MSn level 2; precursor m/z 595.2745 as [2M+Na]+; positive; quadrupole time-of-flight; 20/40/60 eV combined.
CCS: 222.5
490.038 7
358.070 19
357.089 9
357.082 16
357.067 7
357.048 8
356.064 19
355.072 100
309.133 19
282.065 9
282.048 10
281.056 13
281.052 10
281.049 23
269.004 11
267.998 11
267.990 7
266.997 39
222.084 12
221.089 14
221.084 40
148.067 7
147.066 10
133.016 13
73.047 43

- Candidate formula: C15H18N4O2
- Structure, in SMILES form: CCC(C)c1nnc(-c2cnc3onc(C(C)C)c3c2)o1
